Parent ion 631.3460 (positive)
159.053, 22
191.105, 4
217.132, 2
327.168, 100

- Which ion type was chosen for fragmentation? [2M+Na]+
- Neutral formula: C17H24N2O3
- Fragmentation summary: 327.168 C17H24N2NaO3+, 191.105 C10H16NaO2+, 159.053 C7H8N2NaO+
- Suggested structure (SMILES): CCOC(=O)CC1(N(C)C(=O)c2ccccn2)CCCCC1
- What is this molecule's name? ethyl 2-[1-(N-methylpyridine-2-amido)cyclohexyl]acetate
- Instrument: Bruker timsTOF Pro 2
- Which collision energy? 60 eV
- Collision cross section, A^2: 247.1
